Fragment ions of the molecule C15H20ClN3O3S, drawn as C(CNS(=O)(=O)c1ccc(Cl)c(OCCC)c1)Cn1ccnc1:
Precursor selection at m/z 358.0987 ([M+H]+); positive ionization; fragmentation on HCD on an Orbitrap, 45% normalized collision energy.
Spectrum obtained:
m/z, Int.
69.0445, 0.24
142.9893, 0.10
155.0005, 0.10
190.9563, 0.84
233.0035, 1.00
262.0301, 0.03
290.0614, 0.03
358.0984, 0.06
